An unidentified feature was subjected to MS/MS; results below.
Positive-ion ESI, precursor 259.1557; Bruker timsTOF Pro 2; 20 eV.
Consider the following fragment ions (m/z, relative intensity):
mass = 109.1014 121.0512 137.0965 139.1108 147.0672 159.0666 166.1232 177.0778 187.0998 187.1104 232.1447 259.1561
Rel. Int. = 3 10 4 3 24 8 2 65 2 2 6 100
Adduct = [M+H]+
Formula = C14H18N4O
Smiles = N#Cc1cnc(NC2CCOC3(CCCC3)C2)cn1
